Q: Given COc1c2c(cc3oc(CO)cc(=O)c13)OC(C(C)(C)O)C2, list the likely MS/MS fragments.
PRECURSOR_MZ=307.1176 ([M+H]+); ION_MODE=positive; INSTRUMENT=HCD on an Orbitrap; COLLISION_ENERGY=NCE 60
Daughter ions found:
strong, 30-100% at m/z 259.0604,235.0604,221.0448,233.0448.
medium, 5-30% at m/z 59.0491,177.0548,161.0599,205.0498,207.0654,189.0547,234.0526,133.0648.
